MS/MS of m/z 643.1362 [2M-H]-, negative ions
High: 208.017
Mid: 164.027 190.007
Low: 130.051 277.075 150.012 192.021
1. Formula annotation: C15H15ClN2O4
2. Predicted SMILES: O=C(O)C1COCCN1C(=O)Cn1ccc2ccc(Cl)cc21
3. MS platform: Bruker timsTOF Pro 2
4. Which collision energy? 60 eV
5. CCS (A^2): 244.8
